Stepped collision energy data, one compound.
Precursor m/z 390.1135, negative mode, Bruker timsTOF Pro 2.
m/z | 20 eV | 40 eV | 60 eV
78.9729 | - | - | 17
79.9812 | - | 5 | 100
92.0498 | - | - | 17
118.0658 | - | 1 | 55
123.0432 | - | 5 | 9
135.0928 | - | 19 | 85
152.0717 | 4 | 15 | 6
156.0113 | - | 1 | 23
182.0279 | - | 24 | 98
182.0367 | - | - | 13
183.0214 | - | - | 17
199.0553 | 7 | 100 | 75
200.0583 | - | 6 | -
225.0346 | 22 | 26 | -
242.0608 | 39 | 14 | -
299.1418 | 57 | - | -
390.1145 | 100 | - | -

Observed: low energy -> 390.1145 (C18H20N3O5S-) base peak; high energy -> 79.9812 (H2NO2S-) base peak.
Adduct	[M-H]-
Formula	C18H21N3O5S
Smiles	NS(=O)(=O)c1cccc(C(C)NC(=O)NCCc2ccc3c(c2)OCO3)c1
